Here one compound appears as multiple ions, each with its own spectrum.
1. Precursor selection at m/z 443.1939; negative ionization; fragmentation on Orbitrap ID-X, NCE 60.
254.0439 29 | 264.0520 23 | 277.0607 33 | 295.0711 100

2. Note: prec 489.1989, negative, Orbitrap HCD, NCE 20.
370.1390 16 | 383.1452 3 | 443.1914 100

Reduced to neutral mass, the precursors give 444.2012 from 443.1939 as [M-H]-, 444.2007 from 489.1989 as [M+HCOO]-.
{"formula": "C22H28N4O6", "fragments": "from the [M+HCOO]- precursor, 443.1914 C22H27N4O6-", "class": "Benzenoids > Anthracenes > Anthraquinones", "smiles": "O=C1c2c(O)ccc(O)c2C(=O)c2c(NCCNCCO)ccc(NCCNCCO)c21", "name": "mitoxantrone"}
